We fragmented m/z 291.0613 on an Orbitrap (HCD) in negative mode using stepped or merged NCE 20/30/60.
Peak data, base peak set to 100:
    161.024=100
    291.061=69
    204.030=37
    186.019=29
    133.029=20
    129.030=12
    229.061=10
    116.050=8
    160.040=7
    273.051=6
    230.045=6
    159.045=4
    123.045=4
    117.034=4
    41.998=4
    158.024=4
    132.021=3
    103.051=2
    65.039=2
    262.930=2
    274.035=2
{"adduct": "[M-H]-", "neutral_mass": "292.0695", "formula": "C13H12N2O6", "rdbe": "9", "groups": "carboxylic acid, amide, phenol, primary amine, benzene ring", "smiles": "NC(CNC(=O)c1cc2ccc(O)cc2oc1=O)C(=O)O", "name": "HADA"}
